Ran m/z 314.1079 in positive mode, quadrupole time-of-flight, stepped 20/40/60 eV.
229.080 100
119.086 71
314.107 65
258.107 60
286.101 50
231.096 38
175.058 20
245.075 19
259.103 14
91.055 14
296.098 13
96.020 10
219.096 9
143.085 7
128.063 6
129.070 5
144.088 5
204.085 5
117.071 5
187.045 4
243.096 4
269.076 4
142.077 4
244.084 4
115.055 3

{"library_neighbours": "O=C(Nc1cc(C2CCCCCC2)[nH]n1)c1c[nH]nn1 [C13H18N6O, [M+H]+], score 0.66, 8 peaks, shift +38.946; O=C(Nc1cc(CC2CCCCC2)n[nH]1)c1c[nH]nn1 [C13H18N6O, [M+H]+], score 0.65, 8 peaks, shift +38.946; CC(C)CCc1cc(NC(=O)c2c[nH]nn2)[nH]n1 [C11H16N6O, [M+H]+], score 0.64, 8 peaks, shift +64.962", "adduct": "[M+H]+", "formula": "C15H15N5OS", "diagnostic_ions": "91.055 = benzyl/tropylium", "smiles": "Cc1ccc(Cc2cnc(NC(=O)c3c[nH]nn3)s2)cc1C"}
